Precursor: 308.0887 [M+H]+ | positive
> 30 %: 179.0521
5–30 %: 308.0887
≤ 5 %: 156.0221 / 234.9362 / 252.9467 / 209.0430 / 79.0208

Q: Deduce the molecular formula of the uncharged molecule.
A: C14H17N3OS2
Q: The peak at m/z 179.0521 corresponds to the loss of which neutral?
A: C4H7N3S
Q: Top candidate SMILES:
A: CCc1nnc(NC(=O)c2csc3c2CCC(C)C3)s1
Q: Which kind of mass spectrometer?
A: Orbitrap ID-X
Q: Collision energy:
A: NCE 30
